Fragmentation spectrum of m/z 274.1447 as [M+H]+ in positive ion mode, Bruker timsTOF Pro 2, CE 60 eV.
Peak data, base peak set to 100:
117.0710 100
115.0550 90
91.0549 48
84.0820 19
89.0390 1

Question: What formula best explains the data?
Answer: C16H19NO3
Question: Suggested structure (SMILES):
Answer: O=C(NC1(C(=O)O)CCCC1)C1CCc2ccccc21
Question: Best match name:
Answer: 1-(2,3-dihydro-1H-indene-1-amido)cyclopentane-1-carboxylic acid
